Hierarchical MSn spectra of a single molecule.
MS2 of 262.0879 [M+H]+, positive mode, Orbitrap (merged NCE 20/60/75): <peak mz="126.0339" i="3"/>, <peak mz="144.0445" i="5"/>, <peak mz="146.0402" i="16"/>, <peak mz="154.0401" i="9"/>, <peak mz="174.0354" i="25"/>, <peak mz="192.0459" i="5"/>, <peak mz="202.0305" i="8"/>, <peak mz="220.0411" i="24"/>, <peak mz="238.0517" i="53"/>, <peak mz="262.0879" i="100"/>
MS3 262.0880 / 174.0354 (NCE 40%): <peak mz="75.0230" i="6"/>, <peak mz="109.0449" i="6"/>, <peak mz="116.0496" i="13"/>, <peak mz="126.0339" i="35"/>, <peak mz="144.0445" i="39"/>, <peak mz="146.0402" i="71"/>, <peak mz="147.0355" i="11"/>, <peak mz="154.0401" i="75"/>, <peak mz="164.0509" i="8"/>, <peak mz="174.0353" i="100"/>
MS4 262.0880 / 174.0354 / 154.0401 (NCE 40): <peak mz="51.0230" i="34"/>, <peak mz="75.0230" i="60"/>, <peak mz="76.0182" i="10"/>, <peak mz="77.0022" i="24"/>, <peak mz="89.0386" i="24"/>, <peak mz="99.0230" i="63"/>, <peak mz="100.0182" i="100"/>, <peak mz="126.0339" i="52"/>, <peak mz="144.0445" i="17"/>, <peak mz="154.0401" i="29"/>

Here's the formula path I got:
C14H13FNO3+, minus C4H8O2 gives C10H5FNO+
- Which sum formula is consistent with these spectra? C14H12FNO3
- What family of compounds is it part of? Quinoline carboxylic acids
- Report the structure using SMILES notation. CC1CCc2cc(F)cc3c(=O)c(C(=O)O)cn1c23
- Record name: flumequine
